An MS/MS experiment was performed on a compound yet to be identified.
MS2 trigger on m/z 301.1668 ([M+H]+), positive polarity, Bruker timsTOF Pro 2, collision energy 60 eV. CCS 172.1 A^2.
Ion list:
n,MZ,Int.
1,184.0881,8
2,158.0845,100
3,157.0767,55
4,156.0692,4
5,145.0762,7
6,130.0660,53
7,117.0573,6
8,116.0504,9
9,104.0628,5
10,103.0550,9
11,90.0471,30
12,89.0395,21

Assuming [M+H]+, subtracting the adduct gives 301.1668 - 1.0073 = 300.1595 Da for the neutral.
How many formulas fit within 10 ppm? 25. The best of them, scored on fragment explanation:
C9H20N10S +0.7 ppm, 45%
C16H20N4O2 +3.0 ppm, 100%
C9H17FN10O +8.1 ppm, 100%
C11H18F2N8 -9.1 ppm, 79%
Candidate C16H20N4O2 preferred (+3.0 ppm, RDBE 9); candidates such as C9H17FN10O achieve the same coverage only with more heteroatom kinds.
Fragments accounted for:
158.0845 C10H10N2+, loss of C6H11N2O2
157.0767 C10H9N2+, loss of C6H12N2O2
103.0550 C8H7+, loss of C8H14N4O2
90.0471 C7H6+, loss of C9H15N4O2
89.0395 C7H5+, loss of C9H16N4O2
Assigned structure COC1CC(C(N)=O)N(Cc2ccc(-n3ccnc3)cc2)C1; molecular formula C16H20N4O2.
